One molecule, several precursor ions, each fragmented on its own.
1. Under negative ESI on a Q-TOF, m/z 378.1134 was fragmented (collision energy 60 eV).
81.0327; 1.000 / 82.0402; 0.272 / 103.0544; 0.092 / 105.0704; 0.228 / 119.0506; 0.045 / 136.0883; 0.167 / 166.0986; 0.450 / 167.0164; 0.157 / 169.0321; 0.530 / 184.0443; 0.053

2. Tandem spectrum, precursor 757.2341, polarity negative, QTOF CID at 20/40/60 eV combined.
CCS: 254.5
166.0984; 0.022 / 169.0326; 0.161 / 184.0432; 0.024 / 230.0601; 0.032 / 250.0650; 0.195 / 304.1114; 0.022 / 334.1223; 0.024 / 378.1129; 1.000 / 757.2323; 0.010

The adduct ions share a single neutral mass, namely 379.1207 from 378.1134 as [M-H]-, 379.1207 from 757.2341 as [2M-H]-.
Assigned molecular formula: C17H21N3O5S. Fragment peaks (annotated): from the [M-H]- precursor, 169.0321 C8H9O2S-, 166.0986 C8H12N3O-, 136.0883 C7H10N3-, 105.0704 C8H9-, 82.0402 C3H4N3-. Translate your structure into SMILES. CCc1ccc(S(=O)(=O)Nc2ccn(C3CCOCC3)n2)cc1C(=O)O.
